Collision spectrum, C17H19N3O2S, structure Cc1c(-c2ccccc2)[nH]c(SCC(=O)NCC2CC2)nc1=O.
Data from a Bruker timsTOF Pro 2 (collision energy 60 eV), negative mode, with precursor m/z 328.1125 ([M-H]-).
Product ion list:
**major (over 30%)** 95.061
**moderate (5 to 30%)** 183.057,185.072,215.029
**minor (up to 5%)** 159.026,198.066,224.083,254.130
